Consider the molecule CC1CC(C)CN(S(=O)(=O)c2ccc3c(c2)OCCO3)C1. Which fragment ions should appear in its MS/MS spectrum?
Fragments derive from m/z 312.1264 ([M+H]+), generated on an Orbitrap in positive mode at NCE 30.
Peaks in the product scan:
Intermediate	98.096 [C6H12N+] / 113.120 [C7H15N+] / 151.039 / 153.054 / 312.126 [C15H22NO4S+]
Dominant	112.112 [C7H14N+] / 199.006 [C8H7O4S+]
